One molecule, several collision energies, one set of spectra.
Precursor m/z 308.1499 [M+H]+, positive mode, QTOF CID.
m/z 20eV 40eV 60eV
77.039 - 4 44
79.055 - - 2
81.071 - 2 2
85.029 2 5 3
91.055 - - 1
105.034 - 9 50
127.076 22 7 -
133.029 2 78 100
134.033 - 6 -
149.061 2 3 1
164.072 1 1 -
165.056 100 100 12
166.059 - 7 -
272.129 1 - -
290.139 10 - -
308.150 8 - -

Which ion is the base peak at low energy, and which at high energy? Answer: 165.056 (C9H9O3+) and 133.029 (C8H5O2+), respectively.
1. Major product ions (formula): 165.056 C9H9O3+; 133.029 C8H5O2+; 127.076 C7H11O2+; 105.034 C7H5O+; 77.039 C6H5+
2. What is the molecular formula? C16H21NO5
3. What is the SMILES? COc1ccc(CNC(=O)CCC2CCCO2)cc1C(=O)O
